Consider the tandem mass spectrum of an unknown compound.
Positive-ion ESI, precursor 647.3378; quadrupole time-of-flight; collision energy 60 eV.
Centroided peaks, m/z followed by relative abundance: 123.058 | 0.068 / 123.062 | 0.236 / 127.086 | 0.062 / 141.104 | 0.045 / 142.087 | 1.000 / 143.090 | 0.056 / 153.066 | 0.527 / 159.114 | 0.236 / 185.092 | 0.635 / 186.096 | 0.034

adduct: [2M+H]+
formula: C16H22FN3O3
smiles: COC(=O)N1CCCC(NC(=O)NC(C)c2ccc(F)cc2)C1
